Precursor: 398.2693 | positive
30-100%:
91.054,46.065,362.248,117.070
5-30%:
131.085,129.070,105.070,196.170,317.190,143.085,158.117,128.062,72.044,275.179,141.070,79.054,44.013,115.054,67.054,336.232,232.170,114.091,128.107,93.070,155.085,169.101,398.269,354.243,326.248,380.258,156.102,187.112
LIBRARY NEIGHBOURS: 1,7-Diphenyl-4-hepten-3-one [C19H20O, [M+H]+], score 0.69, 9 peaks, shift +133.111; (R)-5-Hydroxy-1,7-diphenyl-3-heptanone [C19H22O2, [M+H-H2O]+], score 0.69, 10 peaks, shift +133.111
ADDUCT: [M+H-H2O]+
FORMULA: C25H37NO4
DIAGNOSTIC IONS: 91.054 = benzyl/tropylium
SMILES: CCNC(=O)CCCC=CCC1C(O)CC(O)C1C=CC(O)CCc1ccccc1
NAME: Bimatoprost
INSTRUMENT: Orbitrap ID-X
COLLISION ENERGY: merged NCE 15/20/60
